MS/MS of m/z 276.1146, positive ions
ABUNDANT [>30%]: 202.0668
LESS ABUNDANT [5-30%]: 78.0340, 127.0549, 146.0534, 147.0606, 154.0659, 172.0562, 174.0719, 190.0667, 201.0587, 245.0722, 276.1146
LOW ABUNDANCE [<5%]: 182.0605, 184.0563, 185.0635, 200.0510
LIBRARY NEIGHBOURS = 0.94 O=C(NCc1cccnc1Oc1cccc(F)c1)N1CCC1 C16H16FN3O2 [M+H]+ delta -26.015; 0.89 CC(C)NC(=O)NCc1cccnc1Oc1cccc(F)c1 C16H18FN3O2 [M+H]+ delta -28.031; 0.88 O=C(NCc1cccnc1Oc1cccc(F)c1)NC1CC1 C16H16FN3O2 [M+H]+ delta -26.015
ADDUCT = [M+H]+
FORMULA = C14H14FN3O2
FRAGMENTS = 245.0722 C13H10FN2O2+; 202.0668 C12H9FNO+; 201.0587 C12H8FNO+; 190.0667 C11H9FNO+; 182.0605 C12H8NO+; 174.0719 C11H9FN+; 172.0562 C11H7FN+; 78.0340 C5H4N+
SMILES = CNC(=O)NCc1cccnc1Oc1cccc(F)c1
INSTRUMENT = Bruker timsTOF Pro 2
COLLISION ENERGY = 20/40/60 eV combined
CCS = 161.1
